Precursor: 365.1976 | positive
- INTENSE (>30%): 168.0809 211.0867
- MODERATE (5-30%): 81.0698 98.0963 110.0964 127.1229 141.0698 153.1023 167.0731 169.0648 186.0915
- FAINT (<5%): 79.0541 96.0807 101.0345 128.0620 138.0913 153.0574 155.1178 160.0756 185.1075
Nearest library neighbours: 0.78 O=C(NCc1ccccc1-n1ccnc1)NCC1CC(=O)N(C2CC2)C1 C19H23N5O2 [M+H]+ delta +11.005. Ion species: [M+H]+. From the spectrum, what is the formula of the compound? C21H24N4O2. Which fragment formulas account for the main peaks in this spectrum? 211.0867 C13H11N2O+; 168.0809 C12H10N+; 167.0731 C12H9N+; 153.1023 C8H13N2O+; 127.1229 C7H15N2+; 110.0964 C7H12N+; 98.0963 C6H12N+; 81.0698 C6H9+. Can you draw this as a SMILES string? c1(NC(=O)N2CC(=O)NC3CCCCC32)ccc(-c2ccccc2)c(C)n1. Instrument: Orbitrap ID-X. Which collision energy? NCE 60%.
